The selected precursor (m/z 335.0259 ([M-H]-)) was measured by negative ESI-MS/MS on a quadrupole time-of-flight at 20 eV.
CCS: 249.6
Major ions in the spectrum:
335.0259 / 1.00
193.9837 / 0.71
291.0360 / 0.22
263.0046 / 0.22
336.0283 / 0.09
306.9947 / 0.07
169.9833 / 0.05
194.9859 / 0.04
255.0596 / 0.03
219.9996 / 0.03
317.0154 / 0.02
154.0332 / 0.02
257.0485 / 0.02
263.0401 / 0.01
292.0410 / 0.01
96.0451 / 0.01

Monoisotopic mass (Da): 336.0335. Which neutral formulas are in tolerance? C15H13ClN2O3S (-1.1 ppm), C9H14F2O9S (+1.5 ppm), C10H9N8O2PS (+7.4 ppm); 118 CHNOPSFCl formulas within 10 ppm. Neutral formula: C15H13ClN2O3S. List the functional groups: carboxylic acid, amide, benzene ring, thiazole, aryl chloride. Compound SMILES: O=C(NC1(C(=O)O)CCC1)c1csc(-c2ccc(Cl)cc2)n1.
